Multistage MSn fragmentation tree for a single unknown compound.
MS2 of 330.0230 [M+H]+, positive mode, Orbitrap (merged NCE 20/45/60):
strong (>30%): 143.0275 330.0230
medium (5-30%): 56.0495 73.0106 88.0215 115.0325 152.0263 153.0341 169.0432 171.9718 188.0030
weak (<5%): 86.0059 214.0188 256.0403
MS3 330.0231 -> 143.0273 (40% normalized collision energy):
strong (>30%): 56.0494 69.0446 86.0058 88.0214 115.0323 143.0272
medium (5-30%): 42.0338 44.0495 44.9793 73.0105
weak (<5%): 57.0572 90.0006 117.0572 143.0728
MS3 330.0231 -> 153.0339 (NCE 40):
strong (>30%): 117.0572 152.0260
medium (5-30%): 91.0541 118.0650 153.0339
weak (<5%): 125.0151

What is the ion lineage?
C13H14Cl2N3OS+ -(C8H7Cl2N)-> C5H7N2OS+
FORMULA	C13H13Cl2N3OS
SMILES	O=C1CSC(N2CCN(c3ccc(Cl)c(Cl)c3)CC2)=N1
